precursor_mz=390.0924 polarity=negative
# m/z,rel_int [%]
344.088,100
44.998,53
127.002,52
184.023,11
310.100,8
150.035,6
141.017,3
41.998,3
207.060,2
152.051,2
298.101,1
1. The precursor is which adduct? [M+HCOO]-
2. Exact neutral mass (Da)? 345.0947
3. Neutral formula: C17H16FN3O2S
4. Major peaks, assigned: 344.088 C17H15FN3O2S-; 141.017 C7H6FS-; 127.002 C6H4FS-
5. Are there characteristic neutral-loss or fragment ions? 41.998 = cyanate
6. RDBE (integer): 11
7. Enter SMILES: Cn1nccc1-c1ccc(CNC(=O)CSc2ccc(F)cc2)o1
8. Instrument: Orbitrap ID-X
9. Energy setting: NCE 20%
